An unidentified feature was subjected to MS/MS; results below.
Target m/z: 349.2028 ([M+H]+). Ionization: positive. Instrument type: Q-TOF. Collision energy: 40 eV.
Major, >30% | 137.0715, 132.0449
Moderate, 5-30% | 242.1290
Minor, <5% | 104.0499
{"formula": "C21H24N4O", "smiles": "Cc1nn(C)c(C)c1C(=O)Nc1ccccc1CN(C)c1ccccc1"}
